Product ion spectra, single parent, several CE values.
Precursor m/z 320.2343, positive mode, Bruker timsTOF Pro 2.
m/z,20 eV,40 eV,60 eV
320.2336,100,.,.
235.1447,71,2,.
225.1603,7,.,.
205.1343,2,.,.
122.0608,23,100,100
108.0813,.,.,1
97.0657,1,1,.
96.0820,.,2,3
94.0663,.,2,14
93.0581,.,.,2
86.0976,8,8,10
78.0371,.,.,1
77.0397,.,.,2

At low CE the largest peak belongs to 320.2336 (C18H30N3O2+); by high CE, 122.0608 (C7H8NO+) is largest.
Anyone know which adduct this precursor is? [M+H]+
Which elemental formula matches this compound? C18H29N3O2
Output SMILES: Cc1ccc(C(=O)NCC2(N3CCCCC3)CCOCC2)n1C
